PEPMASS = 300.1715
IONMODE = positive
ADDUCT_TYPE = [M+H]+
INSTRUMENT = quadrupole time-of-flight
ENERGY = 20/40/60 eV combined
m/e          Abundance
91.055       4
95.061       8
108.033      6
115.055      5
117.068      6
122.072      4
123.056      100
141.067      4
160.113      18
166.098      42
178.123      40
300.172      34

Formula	C17H21N3O2
Groups	amide; benzene ring; morpholine; imidazole
Smiles	CCc1nc[nH]c1C(=O)N1CCOC(C)(c2ccccc2)C1
Name	4-(4-ethyl-1H-imidazole-5-carbonyl)-2-methyl-2-phenylmorpholine
